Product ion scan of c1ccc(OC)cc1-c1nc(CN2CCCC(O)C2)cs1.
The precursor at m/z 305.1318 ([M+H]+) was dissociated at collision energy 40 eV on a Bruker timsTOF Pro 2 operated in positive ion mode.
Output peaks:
mz=70.9950 int=29
mz=114.0918 int=3 [C6H12NO+]
mz=134.0605 int=38
mz=160.0762 int=3
mz=177.0361 int=2
mz=189.0243 int=2 [C10H7NOS+]
mz=204.0483 int=100 [C11H10NOS+]
mz=206.0476 int=7
